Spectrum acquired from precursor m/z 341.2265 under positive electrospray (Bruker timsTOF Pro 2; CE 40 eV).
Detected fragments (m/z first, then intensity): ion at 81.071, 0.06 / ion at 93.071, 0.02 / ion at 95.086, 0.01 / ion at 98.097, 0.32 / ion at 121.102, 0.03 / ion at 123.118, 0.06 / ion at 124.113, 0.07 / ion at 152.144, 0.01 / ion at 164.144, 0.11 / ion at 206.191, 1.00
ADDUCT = [M+H]+
NEUTRAL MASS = 340.2184
PRECURSOR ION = C18H33N2O2S+
FRAGMENTS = 206.191 C14H24N+; 164.144 C11H18N+; 98.097 C6H12N+
FORMULA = C18H32N2O2S
RDBE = 4
GROUPS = sulfone; tertiary amine; piperidine
SMILES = CC1=CCCC(C)C1CN1CCC(N2CCS(=O)(=O)CC2)CC1
